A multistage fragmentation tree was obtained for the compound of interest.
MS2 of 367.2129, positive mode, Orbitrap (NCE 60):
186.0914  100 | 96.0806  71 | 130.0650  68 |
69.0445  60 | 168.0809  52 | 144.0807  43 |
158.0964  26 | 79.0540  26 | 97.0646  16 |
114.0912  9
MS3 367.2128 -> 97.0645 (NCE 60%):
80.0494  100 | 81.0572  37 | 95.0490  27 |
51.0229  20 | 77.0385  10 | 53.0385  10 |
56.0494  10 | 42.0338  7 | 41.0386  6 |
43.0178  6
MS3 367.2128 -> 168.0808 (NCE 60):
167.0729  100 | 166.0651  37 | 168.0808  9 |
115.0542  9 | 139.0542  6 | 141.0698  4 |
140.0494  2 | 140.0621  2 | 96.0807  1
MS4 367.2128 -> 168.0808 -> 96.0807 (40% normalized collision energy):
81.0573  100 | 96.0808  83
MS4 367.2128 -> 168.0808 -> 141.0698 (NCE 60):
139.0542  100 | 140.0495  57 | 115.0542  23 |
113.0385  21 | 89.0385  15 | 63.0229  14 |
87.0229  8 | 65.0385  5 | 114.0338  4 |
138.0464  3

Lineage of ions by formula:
C21H27N4O2+ -(C15H18N4O)-> C6H9O+
C21H27N4O2+ -(C9H17N3O2)-> C12H10N+ -(C6)-> C6H10N+
C21H27N4O2+ -(C9H17N3O2)-> C12H10N+ -(CHN)-> C11H9+
adduct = [M+H]+
formula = C21H26N4O2
smiles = c1nccn1CC1CC(O)C(NC(=O)CCCc2c[nH]c3ccccc23)C1
